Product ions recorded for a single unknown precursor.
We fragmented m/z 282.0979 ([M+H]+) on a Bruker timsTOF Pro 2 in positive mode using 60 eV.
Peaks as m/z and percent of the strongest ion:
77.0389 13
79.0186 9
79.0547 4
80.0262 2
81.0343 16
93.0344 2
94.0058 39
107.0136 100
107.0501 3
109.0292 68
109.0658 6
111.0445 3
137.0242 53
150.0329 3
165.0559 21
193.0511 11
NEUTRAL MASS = 281.0899
PRECURSOR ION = C13H16NO6+
FRAGMENTS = 137.0242 C7H5O3+, 109.0292 C6H5O2+, 107.0136 C6H3O2+
DIAGNOSTIC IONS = 77.0389 = phenyl
FORMULA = C13H15NO6
RDBE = 7
GROUPS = carboxylic acid; amide; methoxy; benzene ring
SMILES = COc1cc(C(=O)NCCC(=O)O)cc2c1OCCO2
NAME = 3-[(8-methoxy-2,3-dihydro-1,4-benzodioxin-6-yl)formamido]propanoic acid
